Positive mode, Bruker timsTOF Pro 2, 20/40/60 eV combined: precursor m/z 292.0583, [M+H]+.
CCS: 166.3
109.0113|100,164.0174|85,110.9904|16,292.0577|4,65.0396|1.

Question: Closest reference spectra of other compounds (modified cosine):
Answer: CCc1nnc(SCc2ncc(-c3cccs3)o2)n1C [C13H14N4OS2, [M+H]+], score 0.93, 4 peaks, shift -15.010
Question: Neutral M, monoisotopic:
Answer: 291.0500
Question: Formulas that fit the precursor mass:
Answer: C7H12F3N3O4S (+3.3 ppm), C13H13N3OS2 (+3.5 ppm), C11H10N5O3P (-3.8 ppm); 52 CHNOPSFCl formulas within 10 ppm
Question: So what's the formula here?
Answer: C13H13N3OS2
Question: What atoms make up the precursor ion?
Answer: C13H14N3OS2+
Question: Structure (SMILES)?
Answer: CCn1ccnc1SCc1ncc(-c2cccs2)o1
